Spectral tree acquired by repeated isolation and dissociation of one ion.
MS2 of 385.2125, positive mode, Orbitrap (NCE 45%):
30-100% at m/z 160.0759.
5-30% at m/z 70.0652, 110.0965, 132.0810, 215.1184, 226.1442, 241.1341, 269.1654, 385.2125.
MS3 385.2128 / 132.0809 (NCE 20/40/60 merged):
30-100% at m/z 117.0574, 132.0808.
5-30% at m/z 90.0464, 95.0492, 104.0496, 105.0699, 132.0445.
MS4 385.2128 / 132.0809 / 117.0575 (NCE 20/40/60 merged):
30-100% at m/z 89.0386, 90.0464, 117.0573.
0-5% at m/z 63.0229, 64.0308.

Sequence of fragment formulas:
C22H29N2O4+, minus C13H19NO4 gives C9H10N+, minus CH3 gives C8H7N+
{"adduct": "[M+H]+", "formula": "C22H28N2O4", "class": "Indolizidines", "smiles": "CCC1CN2CCC3(C(=O)Nc4ccccc43)C2CC1C(=COC)C(=O)OC", "main_family": "Rubiaceae"}
